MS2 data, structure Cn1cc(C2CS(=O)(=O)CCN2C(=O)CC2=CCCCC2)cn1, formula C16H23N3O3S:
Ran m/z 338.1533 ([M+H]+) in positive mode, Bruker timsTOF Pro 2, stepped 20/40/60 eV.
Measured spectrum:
338.154:100.0 <C16H24N3O3S+>; 95.086:34.4 <C7H11+>; 109.076:24.5 <C6H9N2+>; 216.081:14.7; 67.055:7.0 <C5H7+>; 108.067:6.7
134.027:5.7 <C4H8NO2S+>; 83.061:5.5 <C4H7N2+>
CCS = 184.2
